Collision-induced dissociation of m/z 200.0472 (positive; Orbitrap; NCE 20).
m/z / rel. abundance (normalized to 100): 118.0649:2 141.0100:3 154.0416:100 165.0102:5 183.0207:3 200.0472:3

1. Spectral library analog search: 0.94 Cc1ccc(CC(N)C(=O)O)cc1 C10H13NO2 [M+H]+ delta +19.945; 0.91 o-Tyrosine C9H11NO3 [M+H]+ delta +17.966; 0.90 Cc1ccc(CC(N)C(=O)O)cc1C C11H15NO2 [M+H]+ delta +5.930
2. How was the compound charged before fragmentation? [M+H]+
3. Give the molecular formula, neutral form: C9H10ClNO2
4. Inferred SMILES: NC(Cc1ccc(Cl)cc1)C(=O)O
5. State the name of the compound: Fenclonine
